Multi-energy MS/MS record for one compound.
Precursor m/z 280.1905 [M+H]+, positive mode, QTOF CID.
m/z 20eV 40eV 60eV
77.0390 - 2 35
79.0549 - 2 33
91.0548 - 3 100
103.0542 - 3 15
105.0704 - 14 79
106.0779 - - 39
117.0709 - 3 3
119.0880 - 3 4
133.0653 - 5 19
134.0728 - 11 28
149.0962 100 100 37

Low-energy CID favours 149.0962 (C10H13O+), whereas high-energy CID favours 91.0548 (C7H7+).
1. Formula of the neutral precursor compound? C16H25NO3
2. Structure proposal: OC1(CNCc2cc(C)c(OC)c(C)c2)CCOCC1
